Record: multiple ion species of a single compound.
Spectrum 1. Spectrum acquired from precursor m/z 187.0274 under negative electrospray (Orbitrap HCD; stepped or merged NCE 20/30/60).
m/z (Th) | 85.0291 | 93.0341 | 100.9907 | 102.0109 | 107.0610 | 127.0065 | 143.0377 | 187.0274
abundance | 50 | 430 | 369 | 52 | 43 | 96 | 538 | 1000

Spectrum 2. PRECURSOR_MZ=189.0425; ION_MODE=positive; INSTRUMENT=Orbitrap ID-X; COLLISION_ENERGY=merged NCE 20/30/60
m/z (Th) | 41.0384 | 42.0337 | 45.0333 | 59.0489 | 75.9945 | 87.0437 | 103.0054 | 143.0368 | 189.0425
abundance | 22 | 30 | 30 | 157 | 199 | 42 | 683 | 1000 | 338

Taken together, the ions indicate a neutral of 188.0347 from 187.0274 as [M-H]-; 188.0352 from 189.0425 as [M+H]+.
{"formula": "C7H9ClN2O2", "fragments": "from the [M-H]- precursor, 143.0377 C6H8ClN2-, 127.0065 C5H4ClN2-, 107.0610 C6H7N2-, 100.9907 C3H2ClN2-, 85.0291 C4H5O2-", "smiles": "CC(C)(C(=O)O)n1cc(Cl)cn1"}
